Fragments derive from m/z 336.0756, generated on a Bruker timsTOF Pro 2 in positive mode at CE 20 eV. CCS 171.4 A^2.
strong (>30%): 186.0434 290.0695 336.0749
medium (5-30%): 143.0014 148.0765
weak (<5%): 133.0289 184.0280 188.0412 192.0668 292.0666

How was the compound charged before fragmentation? [M+H]+
MolecularFormula: C15H14ClN3O4
Record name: 4-(4-chloro-1-methyl-1H-pyrazole-5-carbonyl)-2,3,4,5-tetrahydro-1,4-benzoxazepine-5-carboxylic acid
Compound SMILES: c1ccc2c(c1)OCCN(C(=O)c1c(Cl)cnn1C)C2C(=O)O
